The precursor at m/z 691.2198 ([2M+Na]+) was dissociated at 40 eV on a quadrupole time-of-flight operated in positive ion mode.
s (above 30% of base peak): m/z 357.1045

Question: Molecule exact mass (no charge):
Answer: 334.1151
Question: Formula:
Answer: C17H19FN2O2S
Question: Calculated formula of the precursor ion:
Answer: C34H38F2N4NaO4S2+
